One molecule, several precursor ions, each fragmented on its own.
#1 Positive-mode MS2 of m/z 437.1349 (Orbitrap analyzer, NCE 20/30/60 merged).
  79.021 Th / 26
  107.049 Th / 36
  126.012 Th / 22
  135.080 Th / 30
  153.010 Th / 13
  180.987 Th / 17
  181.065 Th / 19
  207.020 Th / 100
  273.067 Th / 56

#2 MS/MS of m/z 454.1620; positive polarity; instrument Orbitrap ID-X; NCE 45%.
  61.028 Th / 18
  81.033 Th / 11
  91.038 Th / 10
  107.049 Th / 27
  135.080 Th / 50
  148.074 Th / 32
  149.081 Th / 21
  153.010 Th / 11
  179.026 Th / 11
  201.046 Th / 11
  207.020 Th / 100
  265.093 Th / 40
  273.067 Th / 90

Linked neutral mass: 436.1276 from 437.1349 as [M+H]+, 436.1282 from 454.1620 as [M+NH4]+
Formula: C22H25ClO7
Fragments: from the [M+NH4]+ precursor, 273.067 C16H14ClO2+; 207.020 C11H8ClO2+; 135.080 C9H11O+; 107.049 C7H7O+; 61.028 C2H5O2+
Class: Benzene and substituted derivatives / Diphenylmethanes
Smiles: CCOc1ccc(Cc2cc(C34OCC(CO)(O3)C(O)C(O)C4O)ccc2Cl)cc1
Name: Ertugliflozin
